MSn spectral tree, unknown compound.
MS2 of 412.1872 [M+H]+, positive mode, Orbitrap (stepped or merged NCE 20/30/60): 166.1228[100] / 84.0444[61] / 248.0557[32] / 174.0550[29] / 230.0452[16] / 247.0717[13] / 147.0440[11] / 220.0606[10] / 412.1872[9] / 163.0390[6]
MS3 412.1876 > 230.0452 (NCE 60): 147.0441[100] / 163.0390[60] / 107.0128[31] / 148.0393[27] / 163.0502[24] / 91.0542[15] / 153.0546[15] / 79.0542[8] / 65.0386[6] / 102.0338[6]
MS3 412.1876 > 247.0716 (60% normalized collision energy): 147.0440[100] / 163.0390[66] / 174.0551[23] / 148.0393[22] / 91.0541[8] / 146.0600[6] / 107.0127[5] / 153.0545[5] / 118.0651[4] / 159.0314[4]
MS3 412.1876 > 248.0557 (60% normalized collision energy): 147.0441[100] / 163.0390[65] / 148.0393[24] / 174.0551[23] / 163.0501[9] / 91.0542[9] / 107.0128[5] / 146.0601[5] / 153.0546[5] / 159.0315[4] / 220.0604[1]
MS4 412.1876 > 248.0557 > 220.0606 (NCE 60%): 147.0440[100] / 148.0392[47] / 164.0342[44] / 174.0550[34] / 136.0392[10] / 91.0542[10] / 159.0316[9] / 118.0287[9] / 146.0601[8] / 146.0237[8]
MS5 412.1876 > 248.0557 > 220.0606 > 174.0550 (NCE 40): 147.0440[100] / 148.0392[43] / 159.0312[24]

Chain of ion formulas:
C22H26N3O5+ -(C10H18N2O)-> C12H8NO4+
C22H26N3O5+ -(C10H15NO)-> C12H11N2O4+
1. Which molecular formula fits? C22H25N3O5
2. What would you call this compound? N-(1-cyclohexyl-5-oxopyrrolidin-3-yl)-5-(2,3-dihydro-1,4-benzodioxin-6-yl)-1,3-oxazole-4-carboxamide
3. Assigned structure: O=C(NC1CC(=O)N(C2CCCCC2)C1)c1ncoc1-c1ccc2c(c1)OCCO2
